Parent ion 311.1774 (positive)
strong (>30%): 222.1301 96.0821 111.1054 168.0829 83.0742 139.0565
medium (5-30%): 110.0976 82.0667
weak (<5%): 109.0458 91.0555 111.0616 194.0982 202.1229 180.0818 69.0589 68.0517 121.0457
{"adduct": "[M+H]+", "formula": "C16H23FN2O3", "fragments": "222.1301 C13H17FNO+; 111.1054 C7H13N+; 96.0821 C6H10N+", "groups": "carboxylic acid, tertiary amine, benzene ring, piperidine, aryl fluoride", "smiles": "C(=O)(O)CN(C)C1CCN(CCOc2ccccc2F)CC1", "name": "2-({1-[2-(2-fluorophenoxy)ethyl]piperidin-4-yl}(methyl)amino)acetic acid", "instrument": "Bruker timsTOF Pro 2", "collision_energy": "40 eV", "ccs": "166.8"}
